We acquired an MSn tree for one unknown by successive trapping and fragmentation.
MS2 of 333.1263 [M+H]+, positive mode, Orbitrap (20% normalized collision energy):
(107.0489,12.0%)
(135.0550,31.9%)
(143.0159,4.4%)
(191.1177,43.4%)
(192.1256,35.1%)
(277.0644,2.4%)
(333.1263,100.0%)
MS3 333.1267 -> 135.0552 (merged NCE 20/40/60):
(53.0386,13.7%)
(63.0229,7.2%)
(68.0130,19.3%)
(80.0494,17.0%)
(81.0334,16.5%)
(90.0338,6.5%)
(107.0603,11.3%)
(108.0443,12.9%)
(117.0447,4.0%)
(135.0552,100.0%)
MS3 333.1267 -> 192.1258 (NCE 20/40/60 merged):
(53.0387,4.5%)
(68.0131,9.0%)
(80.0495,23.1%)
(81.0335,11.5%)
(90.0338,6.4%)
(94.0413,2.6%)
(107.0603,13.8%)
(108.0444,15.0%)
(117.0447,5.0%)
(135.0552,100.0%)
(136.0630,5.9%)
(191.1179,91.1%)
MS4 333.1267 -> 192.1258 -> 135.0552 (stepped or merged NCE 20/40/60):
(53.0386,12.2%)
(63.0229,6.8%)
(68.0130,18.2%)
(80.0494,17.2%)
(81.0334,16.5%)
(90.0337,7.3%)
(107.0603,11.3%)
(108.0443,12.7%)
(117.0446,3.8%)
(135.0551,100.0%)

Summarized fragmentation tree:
C17H21N2O3S+ -(C10H14O2S)-> C7H7N2O+
C17H21N2O3S+ -(C6H5O2S)-> C11H16N2O+ -(C4H9)-> C7H7N2O+
formula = C17H20N2O3S
smiles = c1(OCCCC)ccc(C=NNS(=O)(=O)c2ccccc2)cc1
